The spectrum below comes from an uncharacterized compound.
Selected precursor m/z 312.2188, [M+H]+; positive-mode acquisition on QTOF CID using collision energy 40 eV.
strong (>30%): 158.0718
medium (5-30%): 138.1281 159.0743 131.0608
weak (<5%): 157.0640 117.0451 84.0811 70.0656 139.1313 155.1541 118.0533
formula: C18H25N5
groups: secondary amine, tertiary amine, pyridine, piperidine, imidazole
smiles: C1CCCCN1C1CC(NC(c2cccnc2)c2ncc[nH]2)C1
